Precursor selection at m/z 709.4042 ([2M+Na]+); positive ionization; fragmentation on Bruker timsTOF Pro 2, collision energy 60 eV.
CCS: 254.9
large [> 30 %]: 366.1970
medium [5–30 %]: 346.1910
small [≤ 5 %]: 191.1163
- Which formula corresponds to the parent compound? C17H27F2N3O2
- Functional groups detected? amide; urea
- Please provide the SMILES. O=C(NCC1CCC(F)(F)CC1)N1CCCN(C(=O)C2CC2)CC1
